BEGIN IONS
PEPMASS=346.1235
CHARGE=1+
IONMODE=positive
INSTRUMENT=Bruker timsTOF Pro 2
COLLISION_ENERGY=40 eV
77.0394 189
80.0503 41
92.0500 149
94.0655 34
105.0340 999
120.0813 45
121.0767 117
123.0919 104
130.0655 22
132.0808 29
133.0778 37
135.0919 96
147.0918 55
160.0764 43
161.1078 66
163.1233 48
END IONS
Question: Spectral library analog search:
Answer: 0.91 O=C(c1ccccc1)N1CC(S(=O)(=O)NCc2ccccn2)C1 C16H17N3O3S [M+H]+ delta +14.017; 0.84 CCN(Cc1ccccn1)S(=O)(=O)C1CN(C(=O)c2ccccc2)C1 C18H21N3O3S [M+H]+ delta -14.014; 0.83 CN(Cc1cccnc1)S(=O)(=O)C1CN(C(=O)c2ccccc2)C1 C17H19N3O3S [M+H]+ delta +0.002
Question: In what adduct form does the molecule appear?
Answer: [M+H]+
Question: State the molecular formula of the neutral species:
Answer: C17H19N3O3S
Question: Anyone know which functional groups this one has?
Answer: amide; sulfonamide; benzene ring; pyridine
Question: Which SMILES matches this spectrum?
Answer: CN(Cc1ccccn1)S(=O)(=O)C1CN(C(=O)c2ccccc2)C1
